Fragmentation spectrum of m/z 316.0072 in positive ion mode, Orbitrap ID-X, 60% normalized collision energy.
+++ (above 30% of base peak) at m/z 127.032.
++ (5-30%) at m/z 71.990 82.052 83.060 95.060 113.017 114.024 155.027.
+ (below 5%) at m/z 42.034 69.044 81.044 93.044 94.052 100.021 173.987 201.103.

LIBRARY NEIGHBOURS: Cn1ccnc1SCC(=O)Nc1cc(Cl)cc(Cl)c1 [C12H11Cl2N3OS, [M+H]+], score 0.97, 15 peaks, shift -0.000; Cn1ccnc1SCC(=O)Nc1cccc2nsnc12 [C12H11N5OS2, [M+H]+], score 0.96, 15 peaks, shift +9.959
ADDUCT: [M+H]+
NEUTRAL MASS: 315.0000
CANDIDATE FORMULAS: C12H11Cl2N3OS (-0.2 ppm), C10H13Cl2FNO3P (+1.6 ppm), C8H9ClF2N3O4P (+3.8 ppm), C10H9N3O5S2 (+5.0 ppm); 35 CHNOPSFCl formulas within 5 ppm
FORMULA: C12H11Cl2N3OS
SMILES: c1cc(Cl)c(NC(=O)CSc2nccn2C)cc1Cl
NAME: N-(2,5-dichlorophenyl)-2-[(1-methyl-1H-imidazol-2-yl)sulfanyl]acetamide
